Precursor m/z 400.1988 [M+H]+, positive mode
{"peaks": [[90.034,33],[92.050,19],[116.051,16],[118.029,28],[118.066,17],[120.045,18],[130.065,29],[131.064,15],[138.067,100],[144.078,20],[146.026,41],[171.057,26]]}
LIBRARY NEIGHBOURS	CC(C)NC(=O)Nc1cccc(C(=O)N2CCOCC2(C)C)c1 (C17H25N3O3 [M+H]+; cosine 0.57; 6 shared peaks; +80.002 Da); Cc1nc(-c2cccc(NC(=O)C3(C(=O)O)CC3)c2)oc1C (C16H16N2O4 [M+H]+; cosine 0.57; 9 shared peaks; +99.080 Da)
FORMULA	C20H25N5O4
GROUPS	ester, amide, methoxy, benzene ring, piperidine
SMILES	COC(=O)C1CCCCN1C(=O)c1cccc(NC(=O)CCc2cn(C)nn2)c1
INSTRUMENT	Bruker timsTOF Pro 2
COLLISION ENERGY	60 eV
CCS	198.2
